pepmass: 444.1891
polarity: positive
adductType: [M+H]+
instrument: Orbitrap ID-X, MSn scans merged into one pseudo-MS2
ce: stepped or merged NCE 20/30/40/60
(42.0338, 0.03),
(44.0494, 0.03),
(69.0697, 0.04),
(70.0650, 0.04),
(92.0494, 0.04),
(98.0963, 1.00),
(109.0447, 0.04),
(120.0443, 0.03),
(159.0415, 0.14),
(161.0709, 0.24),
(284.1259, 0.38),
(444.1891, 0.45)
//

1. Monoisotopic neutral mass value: 443.1821
2. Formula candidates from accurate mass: C17H32F2N3O4PS (-0.2 ppm), C24H24F3N3O2 (-0.5 ppm), C19H33ClF2NO4P (+3.3 ppm), C16H32Cl2FN7S (+3.9 ppm), C23H30N3O2PS (+4.9 ppm); 83 CHNOPSFCl formulas within 5 ppm
3. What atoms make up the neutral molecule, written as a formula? C24H24F3N3O2
4. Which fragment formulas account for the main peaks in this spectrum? 284.1259 C15H17F3NO+; 161.0709 C9H9N2O+; 159.0415 C8H6F3+; 109.0447 C7H6F+; 98.0963 C6H12N+; 92.0494 C6H6N+; 70.0650 C4H8N+; 69.0697 C5H9+
5. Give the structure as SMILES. Cc1nc2ccccc2c(=O)n1CC1CCN(C(=O)Cc2cccc(C(F)(F)F)c2)CC1
6. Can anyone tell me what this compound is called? 2-methyl-3-[(1-{2-[3-(trifluoromethyl)phenyl]acetyl}piperidin-4-yl)methyl]-3,4-dihydroquinazolin-4-one
